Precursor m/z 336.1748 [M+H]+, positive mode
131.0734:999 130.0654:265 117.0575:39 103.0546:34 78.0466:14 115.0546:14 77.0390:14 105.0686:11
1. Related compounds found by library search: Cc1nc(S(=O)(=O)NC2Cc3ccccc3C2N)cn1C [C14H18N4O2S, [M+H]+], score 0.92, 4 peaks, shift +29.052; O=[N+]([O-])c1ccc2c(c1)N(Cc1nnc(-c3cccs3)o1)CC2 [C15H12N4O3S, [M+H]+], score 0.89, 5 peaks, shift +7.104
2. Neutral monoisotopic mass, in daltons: 335.1667
3. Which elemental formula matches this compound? C17H25N3O2S
4. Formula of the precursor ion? C17H26N3O2S+
5. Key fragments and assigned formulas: 131.0734 C9H9N+; 130.0654 C9H8N+; 117.0575 C8H7N+
6. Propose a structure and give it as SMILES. C(CC#N)C(C)(C)CN1CCc2ccc(S(=O)(=O)NCC)cc21
7. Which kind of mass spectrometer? Bruker timsTOF Pro 2
8. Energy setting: 60 eV
9. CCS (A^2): 175.6
